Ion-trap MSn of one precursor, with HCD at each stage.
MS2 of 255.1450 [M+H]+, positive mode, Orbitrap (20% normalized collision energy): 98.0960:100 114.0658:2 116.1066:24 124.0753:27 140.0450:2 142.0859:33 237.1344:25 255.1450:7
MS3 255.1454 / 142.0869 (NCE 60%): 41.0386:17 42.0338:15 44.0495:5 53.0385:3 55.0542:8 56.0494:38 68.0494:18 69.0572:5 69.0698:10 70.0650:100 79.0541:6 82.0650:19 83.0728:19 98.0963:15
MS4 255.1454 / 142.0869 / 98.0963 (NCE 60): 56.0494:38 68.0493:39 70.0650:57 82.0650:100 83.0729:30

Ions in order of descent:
C11H19N4O3+, minus C4H7N3O gives C7H12NO2+, minus CO2 gives C6H12N+
Q: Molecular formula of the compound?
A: C11H18N4O3
Q: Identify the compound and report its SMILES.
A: Cc1nc(CNC(=O)N2CCCC(C)(O)C2)no1
